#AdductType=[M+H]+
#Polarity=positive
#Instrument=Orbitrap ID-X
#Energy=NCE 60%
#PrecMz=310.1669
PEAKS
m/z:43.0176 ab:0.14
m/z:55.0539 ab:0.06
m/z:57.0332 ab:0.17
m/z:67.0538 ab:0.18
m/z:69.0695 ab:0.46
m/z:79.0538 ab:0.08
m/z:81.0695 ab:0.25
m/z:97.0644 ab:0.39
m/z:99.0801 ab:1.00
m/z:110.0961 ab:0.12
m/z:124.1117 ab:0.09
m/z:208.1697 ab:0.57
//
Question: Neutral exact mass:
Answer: 309.1608
Question: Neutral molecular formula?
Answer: C16H24ClN3O
Question: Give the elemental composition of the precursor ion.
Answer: C16H25ClN3O+
Question: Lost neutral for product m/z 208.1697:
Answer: C3H3ClN2
Question: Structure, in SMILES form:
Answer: Clc1cnn(C2CC3CCC(C2)N3CC2CCOCC2)c1
